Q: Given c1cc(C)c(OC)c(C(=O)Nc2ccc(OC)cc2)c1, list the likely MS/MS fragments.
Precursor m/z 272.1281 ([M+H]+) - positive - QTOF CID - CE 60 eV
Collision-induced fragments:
-----
65.039 | 11 <C5H5+>
77.039 | 13 <C6H5+>
78.046 | 12 <C6H6+>
91.054 | 100 <C7H7+>
105.034 | 17 <C7H5O+>
106.042 | 28 <C7H6O+>
108.045 | 4 <C6H6NO+>
119.050 | 3 <C8H7O+>
134.037 | 6 <C8H6O2+>
149.060 | 8 <C9H9O2+>
-----
